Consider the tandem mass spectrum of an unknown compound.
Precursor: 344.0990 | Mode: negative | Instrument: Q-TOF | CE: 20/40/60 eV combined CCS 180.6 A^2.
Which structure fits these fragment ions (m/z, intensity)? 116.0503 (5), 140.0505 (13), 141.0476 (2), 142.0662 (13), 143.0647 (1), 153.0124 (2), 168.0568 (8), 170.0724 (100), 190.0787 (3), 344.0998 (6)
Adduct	[M-H]-
Formula	C16H16FN5OS
Smiles	CC(NC(=O)Nc1ccnn1Cc1ccccc1F)c1nccs1
Name	3-{1-[(2-fluorophenyl)methyl]-1H-pyrazol-5-yl}-1-[1-(1,3-thiazol-2-yl)ethyl]urea
